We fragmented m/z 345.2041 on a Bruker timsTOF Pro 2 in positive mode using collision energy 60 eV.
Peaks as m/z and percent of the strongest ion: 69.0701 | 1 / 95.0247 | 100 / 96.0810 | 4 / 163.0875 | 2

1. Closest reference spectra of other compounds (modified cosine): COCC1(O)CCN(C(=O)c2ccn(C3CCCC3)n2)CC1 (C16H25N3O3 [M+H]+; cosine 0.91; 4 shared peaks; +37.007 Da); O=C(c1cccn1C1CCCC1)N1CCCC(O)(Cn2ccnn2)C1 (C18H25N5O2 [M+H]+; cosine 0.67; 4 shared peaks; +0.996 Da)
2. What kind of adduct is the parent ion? [M+H]+
3. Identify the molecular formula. C17H24N6O2
4. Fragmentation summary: 96.0810 C6H10N+; 95.0247 C4H3N2O+
5. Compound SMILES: c1cnnn1CC1(O)CCCN(C(=O)c2ccn(C3CCCC3)n2)C1
6. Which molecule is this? 1-(1-cyclopentyl-1H-pyrazole-3-carbonyl)-3-[(1H-1,2,3-triazol-1-yl)methyl]piperidin-3-ol
